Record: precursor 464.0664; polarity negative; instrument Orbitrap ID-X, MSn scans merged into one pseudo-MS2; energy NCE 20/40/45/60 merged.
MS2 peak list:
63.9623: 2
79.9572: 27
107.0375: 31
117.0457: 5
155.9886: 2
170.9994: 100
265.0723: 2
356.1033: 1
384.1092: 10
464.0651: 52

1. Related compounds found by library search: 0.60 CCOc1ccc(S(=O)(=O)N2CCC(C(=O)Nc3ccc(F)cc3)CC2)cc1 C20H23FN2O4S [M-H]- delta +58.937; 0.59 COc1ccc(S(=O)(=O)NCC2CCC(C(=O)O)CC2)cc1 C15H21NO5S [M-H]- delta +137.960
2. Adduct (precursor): [M-H]-
3. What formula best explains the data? C21H15N5O6S
4. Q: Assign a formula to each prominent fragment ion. 384.1092 C21H14N5O3-, 107.0375 C6H5NO-, 79.9572 O3S-
5. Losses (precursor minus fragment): O3S (sulfur trioxide) to 384.1092
6. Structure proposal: n1(-c2ccccc2)[nH]c(-c2ccc([N+](=O)[O-])cc2)c(N=Nc2ccc(S(=O)(=O)O)cc2)c1=O
7. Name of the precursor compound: PHPS1
